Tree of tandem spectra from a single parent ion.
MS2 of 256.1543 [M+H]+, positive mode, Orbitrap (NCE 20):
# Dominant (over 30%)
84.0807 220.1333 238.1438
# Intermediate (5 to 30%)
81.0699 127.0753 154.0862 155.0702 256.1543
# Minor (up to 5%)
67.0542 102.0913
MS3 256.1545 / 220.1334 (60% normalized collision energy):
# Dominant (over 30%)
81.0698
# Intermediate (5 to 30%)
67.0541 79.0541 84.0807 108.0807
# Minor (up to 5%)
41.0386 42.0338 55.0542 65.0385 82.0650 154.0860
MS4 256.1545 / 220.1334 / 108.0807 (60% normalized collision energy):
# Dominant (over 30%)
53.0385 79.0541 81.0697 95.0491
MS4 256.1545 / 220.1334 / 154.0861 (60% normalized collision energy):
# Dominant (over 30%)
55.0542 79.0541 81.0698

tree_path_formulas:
C13H22NO4+, minus H4O2 gives C13H18NO2+, minus C6H8O2 gives C7H10N+
C13H22NO4+, minus H4O2 gives C13H18NO2+, minus C5H6 gives C8H12NO2+
Molecular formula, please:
C13H21NO4
In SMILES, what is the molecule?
O=C(O)C1CCCC(C(=O)NCC2(CO)CC2)C1
